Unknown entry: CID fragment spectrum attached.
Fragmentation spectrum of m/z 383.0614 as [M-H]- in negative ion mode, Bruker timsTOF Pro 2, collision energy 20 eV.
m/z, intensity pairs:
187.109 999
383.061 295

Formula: C16H21BrN2O4
Smiles: CN(CC(=O)O)CC1CN(C(=O)Cc2cccc(Br)c2)CCO1
Name: 2-[({4-[2-(3-bromophenyl)acetyl]morpholin-2-yl}methyl)(methyl)amino]acetic acid
